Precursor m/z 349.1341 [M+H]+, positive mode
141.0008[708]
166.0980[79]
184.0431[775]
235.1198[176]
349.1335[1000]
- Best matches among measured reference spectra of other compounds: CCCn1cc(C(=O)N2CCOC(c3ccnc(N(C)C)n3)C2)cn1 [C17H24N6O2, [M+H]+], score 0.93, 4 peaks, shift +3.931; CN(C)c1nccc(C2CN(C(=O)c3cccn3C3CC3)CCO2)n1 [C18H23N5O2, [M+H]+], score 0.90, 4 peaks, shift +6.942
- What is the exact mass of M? 348.1256
- What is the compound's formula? C16H20N4O3S
- Which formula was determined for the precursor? C16H21N4O3S+
- Write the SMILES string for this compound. COc1ccsc1C(=O)N1CCOC(c2ccnc(N(C)C)n2)C1
- What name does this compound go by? 4-[4-(3-methoxythiophene-2-carbonyl)morpholin-2-yl]-N,N-dimethylpyrimidin-2-amine
- Instrument: Bruker timsTOF Pro 2
- Which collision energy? 20 eV
- CCS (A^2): 178.8
